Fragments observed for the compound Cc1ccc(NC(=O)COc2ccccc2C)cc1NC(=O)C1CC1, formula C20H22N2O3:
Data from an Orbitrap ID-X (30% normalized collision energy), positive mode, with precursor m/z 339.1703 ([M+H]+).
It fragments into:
339.171 50 C20H23N2O3+
321.160 36 C20H21N2O2+
203.118 999 C12H15N2O+
191.118 104 C11H15N2O+
190.086 37
175.087 45 C10H11N2O+
164.095 49 C9H12N2O+
163.087 134 C9H11N2O+
162.079 67 C9H10N2O+
161.071 170 C9H9N2O+
147.068 146 C9H9NO+
135.092 108 C8H11N2+
123.092 36 C7H11N2+
121.065 298 C8H9O+
105.070 56 C8H9+
69.033 51 C4H5O+
